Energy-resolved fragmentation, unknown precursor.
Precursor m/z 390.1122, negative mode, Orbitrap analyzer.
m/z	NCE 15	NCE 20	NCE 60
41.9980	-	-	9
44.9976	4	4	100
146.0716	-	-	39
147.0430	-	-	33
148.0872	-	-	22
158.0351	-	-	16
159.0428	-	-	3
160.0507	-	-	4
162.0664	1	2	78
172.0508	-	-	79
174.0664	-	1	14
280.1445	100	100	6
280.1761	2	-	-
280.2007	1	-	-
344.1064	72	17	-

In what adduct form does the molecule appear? [M+HCOO]-. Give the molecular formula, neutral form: C17H19N3O3S. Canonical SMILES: C(C)(C(=O)Nc1ccc2c(c1)N(C)S(=O)(=O)N2C)c1ccccc1.
